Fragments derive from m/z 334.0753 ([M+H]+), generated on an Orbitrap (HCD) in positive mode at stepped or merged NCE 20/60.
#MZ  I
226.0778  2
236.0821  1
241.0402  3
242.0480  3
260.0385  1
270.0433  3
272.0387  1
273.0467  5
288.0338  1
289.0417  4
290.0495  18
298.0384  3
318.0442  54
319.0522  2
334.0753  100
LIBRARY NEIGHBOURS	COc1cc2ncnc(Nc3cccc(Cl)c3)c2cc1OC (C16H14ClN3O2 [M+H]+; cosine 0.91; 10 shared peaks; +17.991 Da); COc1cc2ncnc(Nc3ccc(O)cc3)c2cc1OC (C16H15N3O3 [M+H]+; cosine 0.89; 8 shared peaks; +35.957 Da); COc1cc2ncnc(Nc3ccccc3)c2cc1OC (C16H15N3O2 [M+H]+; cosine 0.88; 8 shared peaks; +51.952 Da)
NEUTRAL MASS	333.0680
FORMULA	C16H13ClFN3O2
FRAGMENTS	318.0442 C15H10ClFN3O2+, 298.0384 C15H9ClN3O2+, 290.0495 C14H10ClFN3O+
CLASS	Benzodiazines
SMILES	COc1cc2ncnc(Nc3ccc(Cl)cc3F)c2cc1OC
